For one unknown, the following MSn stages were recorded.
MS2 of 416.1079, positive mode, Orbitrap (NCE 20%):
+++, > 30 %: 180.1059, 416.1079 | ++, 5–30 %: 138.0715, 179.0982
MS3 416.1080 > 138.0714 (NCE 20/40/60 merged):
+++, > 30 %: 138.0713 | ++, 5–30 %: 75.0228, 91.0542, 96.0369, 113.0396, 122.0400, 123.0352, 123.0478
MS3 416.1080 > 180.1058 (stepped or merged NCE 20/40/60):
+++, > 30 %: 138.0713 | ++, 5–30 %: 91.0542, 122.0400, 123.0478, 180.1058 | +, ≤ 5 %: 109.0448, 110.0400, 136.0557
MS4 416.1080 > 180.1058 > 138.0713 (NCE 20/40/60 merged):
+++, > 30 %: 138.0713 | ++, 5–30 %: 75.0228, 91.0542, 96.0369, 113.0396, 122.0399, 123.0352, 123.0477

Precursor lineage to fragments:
C20H19FN3O4S+ -(C12H10N2O4S)-> C8H9FN+
- Which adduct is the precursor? [M+H]+
- Elemental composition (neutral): C20H18FN3O4S
- 2D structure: O=S(=O)(c1ccc2c(c1)-c1oncc1CO2)N1CCN(c2ccc(F)cc2)CC1
- Identity: 1-{4H-CHROMENO[3,4-D][1,2]OXAZOLE-8-SULFONYL}-4-(4-FLUOROPHENYL)PIPERAZINE
